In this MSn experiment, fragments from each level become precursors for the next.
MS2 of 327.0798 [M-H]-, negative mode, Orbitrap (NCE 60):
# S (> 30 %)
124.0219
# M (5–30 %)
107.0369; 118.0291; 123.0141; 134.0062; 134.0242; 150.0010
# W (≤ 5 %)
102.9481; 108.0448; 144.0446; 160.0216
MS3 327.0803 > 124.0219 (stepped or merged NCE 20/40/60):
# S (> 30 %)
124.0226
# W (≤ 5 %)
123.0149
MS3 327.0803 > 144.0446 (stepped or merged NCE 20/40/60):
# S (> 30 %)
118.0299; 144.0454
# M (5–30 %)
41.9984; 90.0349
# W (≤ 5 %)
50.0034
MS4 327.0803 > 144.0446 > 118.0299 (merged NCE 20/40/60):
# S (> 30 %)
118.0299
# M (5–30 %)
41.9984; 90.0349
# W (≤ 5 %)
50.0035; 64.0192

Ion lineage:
C17H15N2O3S- -(C11H9NO3)-> C6H6NS-
C17H15N2O3S- -(C8H9NO2S)-> C9H6NO- -(C2H2)-> C7H4NO-
FORMULA: C17H16N2O3S
NAME: N-(2-methoxyphenyl)-2-(3-oxo-3,4-dihydro-2H-1,4-benzothiazin-2-yl)acetamide
SMILES: COc1ccccc1NC(=O)CC1Sc2ccccc2NC1=O
